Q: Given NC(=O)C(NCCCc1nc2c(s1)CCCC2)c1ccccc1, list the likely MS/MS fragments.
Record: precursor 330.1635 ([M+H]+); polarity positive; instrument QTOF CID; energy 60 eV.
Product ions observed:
77.0387	78	C6H5+
79.0544	164	C6H7+
85.0109	37
91.0544	21	C7H7+
106.0653	129	C7H8N+
111.0262	36
113.0417	29
118.0652	22	C8H8N+
152.0532	999	C8H10NS+
180.0845	891	C10H14NS+
Collision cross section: 178.0
